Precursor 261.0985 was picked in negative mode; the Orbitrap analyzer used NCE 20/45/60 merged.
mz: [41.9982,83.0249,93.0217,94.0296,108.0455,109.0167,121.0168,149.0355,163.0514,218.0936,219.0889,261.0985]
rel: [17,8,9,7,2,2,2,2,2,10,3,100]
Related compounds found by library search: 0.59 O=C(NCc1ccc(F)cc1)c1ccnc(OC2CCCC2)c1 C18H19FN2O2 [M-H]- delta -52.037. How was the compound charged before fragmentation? [M-H]-. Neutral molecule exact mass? 262.1066. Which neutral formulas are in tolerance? C8H18F3N2O2P (-0.1 ppm), C7H15ClN8O (+0.2 ppm), C10H16F2N4S (-2.3 ppm), C12H14N4O3 (-3.1 ppm); 9 CHNOPSFCl formulas within 5 ppm. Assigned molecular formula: C12H14N4O3. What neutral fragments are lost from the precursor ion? CHNO (isocyanic acid) to 218.0936. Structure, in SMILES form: c1cc(=O)[nH]cc1C(=O)N1CCN2C(=O)NCC2C1. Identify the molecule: 7-(6-hydroxypyridine-3-carbonyl)-octahydroimidazo[1,5-a]pyrazin-3-one.
